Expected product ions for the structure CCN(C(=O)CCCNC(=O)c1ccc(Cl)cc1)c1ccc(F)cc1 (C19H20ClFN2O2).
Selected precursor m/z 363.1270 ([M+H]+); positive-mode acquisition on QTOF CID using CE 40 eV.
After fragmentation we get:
strong (>30%): 138.9951
medium (5-30%): 208.1141 [C12H15FNO+] 138.0352 [C7H5FNO+] 110.9996 [C6H4Cl+]
weak (<5%): 207.1302 166.0674 [C9H9FNO+] 140.0877 [C8H11FN+]
